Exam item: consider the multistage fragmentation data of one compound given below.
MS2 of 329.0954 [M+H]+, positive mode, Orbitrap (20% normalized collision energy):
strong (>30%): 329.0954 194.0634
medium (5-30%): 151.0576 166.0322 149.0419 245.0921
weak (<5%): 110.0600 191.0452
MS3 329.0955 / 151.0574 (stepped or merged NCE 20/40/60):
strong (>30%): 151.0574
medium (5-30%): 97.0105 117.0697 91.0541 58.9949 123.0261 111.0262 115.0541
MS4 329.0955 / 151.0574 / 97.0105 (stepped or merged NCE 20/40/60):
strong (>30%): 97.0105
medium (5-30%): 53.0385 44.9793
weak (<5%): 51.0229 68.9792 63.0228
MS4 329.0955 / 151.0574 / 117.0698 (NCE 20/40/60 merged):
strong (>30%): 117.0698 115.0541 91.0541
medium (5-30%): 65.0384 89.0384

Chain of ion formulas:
C17H17N2O3S+, minus C8H6N2O3 gives C9H11S+, minus C4H6 gives C5H5S+
C17H17N2O3S+, minus C8H6N2O3 gives C9H11S+, minus H2S gives C9H9+
MolecularFormula: C17H16N2O3S
Structure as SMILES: O=C(c1cc(-c2ccco2)on1)N1CCC(c2cccs2)CC1
